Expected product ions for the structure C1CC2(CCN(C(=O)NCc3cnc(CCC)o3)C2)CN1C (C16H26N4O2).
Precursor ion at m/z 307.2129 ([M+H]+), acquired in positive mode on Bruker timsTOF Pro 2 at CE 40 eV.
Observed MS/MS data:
```
82.029 10
96.081 12
97.089 2
108.081 6
110.097 6
112.077 13
122.097 3
124.076 42
124.112 12
127.051 8
139.087 4
139.123 2
141.139 4
167.082 3
167.119 100
238.156 14
```
